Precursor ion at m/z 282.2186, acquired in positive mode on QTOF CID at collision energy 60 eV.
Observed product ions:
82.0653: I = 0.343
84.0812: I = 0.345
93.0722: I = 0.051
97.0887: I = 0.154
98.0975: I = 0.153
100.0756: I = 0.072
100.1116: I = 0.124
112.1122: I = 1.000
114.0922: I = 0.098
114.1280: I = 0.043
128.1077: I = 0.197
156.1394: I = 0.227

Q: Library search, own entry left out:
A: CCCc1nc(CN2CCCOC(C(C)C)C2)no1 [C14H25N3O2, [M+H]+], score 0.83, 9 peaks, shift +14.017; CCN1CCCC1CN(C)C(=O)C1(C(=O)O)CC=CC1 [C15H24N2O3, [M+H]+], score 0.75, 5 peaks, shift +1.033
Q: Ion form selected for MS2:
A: [M+H]+
Q: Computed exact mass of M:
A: 281.2103
Q: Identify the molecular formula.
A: C15H27N3O2
Q: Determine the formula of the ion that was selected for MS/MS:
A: C15H28N3O2+
Q: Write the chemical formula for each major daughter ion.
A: 156.1394 C9H18NO+, 128.1077 C7H14NO+, 112.1122 C7H14N+, 100.1116 C6H14N+, 98.0975 C6H12N+, 97.0887 C6H11N+, 84.0812 C5H10N+, 82.0653 C5H8N+
Q: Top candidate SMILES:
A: CC(C)C1CN(Cc2noc(C(C)(C)C)n2)CCCO1
Q: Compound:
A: 4-[(5-tert-butyl-1,2,4-oxadiazol-3-yl)methyl]-2-(propan-2-yl)-1,4-oxazepane
